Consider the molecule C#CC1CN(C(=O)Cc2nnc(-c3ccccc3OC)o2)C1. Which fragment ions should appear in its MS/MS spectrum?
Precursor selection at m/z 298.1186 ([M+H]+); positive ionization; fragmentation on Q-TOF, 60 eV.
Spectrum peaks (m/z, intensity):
mid | 92.026, 104.050, 79.054, 120.021, 105.034, 133.053
high | 135.045, 77.039
